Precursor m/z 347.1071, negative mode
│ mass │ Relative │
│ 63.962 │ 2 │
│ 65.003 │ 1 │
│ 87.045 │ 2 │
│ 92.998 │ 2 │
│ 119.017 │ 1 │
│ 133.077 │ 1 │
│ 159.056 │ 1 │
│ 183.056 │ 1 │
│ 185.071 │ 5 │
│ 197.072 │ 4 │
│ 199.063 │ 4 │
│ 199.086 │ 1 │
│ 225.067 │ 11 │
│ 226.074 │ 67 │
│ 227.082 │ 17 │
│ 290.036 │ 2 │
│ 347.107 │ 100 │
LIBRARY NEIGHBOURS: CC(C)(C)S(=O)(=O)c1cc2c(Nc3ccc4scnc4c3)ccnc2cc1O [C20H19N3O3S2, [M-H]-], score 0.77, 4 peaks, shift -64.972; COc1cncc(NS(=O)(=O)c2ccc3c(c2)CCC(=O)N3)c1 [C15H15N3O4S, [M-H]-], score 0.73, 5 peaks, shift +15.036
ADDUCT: [M-H]-
CANDIDATE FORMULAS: C17H20N2O4S (0.0 ppm), C9H24N4O6S2 (+1.9 ppm), C13H24F3O3PS (+2.3 ppm), C17H18ClFN4O (-2.7 ppm); 49 CHNOPSFCl formulas within 5 ppm
FORMULA: C17H20N2O4S
FRAGMENTS: 227.082 C13H11N2O2-; 226.074 C13H10N2O2-; 225.067 C13H9N2O2-
SMILES: CC(C)CS(=O)(=O)Nc1ccc2c(c1)N(C(=O)c1ccco1)CC2
INSTRUMENT: Orbitrap ID-X
COLLISION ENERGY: merged NCE 20/45/60
